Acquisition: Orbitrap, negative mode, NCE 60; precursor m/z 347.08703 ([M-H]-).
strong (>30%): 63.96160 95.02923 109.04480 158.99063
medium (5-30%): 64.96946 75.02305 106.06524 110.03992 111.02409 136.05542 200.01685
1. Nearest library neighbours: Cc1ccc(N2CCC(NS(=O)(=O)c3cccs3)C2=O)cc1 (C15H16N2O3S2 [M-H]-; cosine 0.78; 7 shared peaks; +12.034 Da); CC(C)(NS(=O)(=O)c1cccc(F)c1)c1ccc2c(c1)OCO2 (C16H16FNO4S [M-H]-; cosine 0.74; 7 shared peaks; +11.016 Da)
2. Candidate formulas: C17H17FN2O3S (-0.2 ppm), C9H19ClF2N6O2S (-1.1 ppm), C10H17FN8OS2 (-2.2 ppm); 55 CHNOPSFCl formulas within 5 ppm
3. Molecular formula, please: C17H17FN2O3S
4. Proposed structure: Cc1ccc(N2CCC(NS(=O)(=O)c3cccc(F)c3)C2=O)cc1
5. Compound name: 3-FLUORO-N-[1-(4-METHYLPHENYL)-2-OXOPYRROLIDIN-3-YL]BENZENE-1-SULFONAMIDE
